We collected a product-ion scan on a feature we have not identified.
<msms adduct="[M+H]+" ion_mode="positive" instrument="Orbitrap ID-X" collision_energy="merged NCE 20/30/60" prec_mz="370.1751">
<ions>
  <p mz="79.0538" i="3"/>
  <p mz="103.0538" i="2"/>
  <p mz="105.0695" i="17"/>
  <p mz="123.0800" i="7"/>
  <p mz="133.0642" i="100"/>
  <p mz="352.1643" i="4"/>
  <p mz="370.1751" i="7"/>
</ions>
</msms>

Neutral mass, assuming [M+H]+: 370.1751 - 1.0073 = 369.1678 Da.
Elemental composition C20H23N3O4 (-2.8 ppm, RDBE 11), picked from 33 formulas within 5 ppm.
Fragment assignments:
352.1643 C20H22N3O3+, loss of water (H2O)
133.0642 C9H9O+, loss of C11H15N3O3
105.0695 C8H9+, loss of C12H15N3O4
Substructures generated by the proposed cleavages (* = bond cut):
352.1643 *CCN(CC*)C(=O)c1cc(NC(=O)c2ccc(C)c(C)c2)c(=O)n(C)c1
133.0642 *C(=O)c1ccc(C)c(C)c1
105.0695 *c1ccc(C)c(C)c1
Verdict: Cc1ccc(C(=O)Nc2cc(C(=O)N3CCOCC3)cn(C)c2=O)cc1C (formula C20H23N3O4).
